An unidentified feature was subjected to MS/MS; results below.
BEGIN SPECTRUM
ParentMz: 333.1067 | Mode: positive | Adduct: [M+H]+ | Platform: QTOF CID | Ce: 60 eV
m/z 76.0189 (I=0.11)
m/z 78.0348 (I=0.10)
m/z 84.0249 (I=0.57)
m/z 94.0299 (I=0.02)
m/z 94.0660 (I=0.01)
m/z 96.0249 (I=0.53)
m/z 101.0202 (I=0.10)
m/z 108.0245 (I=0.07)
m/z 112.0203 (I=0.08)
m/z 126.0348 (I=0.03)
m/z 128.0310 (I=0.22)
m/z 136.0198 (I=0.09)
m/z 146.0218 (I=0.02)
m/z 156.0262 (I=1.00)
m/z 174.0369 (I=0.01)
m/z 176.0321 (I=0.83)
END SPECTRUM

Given [M+H]+, one obtains M = 333.1067 - 1.0073 = 332.0994 Da.
81 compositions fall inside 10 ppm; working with C14H15F3N2O4 (+3.1 ppm; RDBE 7).
Candidate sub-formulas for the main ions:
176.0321 C7H5F3NO+, loss of C7H11NO3
136.0198 C7H3FNO+, loss of C7H13F2NO3
128.0310 C6H4F2N+, loss of C8H12FNO4
Fragments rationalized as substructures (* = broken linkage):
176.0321 *c1ncccc1OCC(F)(F)F
Everything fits c1ccnc(C(=O)N2CCC(C(=O)O)CC2)c1OCC(F)(F)F, a C14H15F3N2O4 molecule.
